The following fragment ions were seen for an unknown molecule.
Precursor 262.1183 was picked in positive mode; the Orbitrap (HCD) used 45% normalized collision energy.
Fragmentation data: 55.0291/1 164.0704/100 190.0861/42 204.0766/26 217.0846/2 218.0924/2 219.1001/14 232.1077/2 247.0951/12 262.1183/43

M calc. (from [M+H]+): 262.1183 - 1.0073 = 261.1110 Da
Against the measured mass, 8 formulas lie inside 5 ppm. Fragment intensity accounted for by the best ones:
C13H15N3O3 -1.2 ppm, 100%
C8H16ClN7O +2.1 ppm, 22%
C7H16N7O2P +2.7 ppm, 93%
C8H15F4N3O2 +3.8 ppm, 22%
Assigned: C13H15N3O3; ppm error -1.2; rings + double bonds 8.
MS2 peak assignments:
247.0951 C12H13N3O3+, loss of a methyl radical (CH3)
219.1001 C11H13N3O2+, loss of C2H3O
204.0766 C10H10N3O2+, loss of C3H6O
The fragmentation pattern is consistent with COc1cc(OC)cc(-c2nnc3n2CCOC3)c1, formula C13H15N3O3.
